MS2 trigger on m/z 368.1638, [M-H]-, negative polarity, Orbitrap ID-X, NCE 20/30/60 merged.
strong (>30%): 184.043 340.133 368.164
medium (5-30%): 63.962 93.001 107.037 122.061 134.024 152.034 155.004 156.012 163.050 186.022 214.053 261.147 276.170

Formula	C17H27N3O4S
Class	Benzene and substituted derivatives / Benzoic acids and derivatives
Groups	amide; methoxy; tertiary amine; aniline nitrogen; benzene ring; pyrrolidine
Name	amisulpride
Smiles	CCN1CCCC1CNC(=O)c1cc(S(=O)(=O)CC)c(N)cc1OC
